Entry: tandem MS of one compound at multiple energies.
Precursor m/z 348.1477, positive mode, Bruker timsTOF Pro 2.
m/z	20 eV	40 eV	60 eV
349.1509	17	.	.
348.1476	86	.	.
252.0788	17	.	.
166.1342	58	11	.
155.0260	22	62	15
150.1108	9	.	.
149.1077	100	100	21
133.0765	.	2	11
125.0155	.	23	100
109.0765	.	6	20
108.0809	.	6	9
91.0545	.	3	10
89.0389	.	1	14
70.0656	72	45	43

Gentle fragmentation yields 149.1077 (C9H13N2+) as the main ion, while stronger fragmentation makes 125.0155 (C7H6Cl+) the main ion.
Question: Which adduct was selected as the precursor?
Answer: [M+H]+
Question: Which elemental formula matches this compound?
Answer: C18H22ClN3O2
Question: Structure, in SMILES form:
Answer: COc1cccc(Cl)c1CC(=O)N1CCCC1c1cnn(C)c1C
